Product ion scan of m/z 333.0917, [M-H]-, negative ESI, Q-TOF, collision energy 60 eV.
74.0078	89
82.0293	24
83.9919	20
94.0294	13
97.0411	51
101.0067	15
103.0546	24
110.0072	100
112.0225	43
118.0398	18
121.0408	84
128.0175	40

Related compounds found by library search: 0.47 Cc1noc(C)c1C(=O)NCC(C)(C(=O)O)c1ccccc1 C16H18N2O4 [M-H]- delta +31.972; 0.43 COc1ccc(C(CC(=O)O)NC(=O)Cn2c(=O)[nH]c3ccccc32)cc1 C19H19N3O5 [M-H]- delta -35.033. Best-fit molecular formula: C16H18N2O4S. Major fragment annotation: 112.0225 C5H6NS-, 110.0072 C5H4NS-, 103.0546 C8H7-, 94.0294 C5H4NO-, 83.9919 C3H2NS-, 82.0293 C4H4NO-. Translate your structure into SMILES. COc1ccc(C(CC(=O)O)NC(=O)CCc2nccs2)cc1.
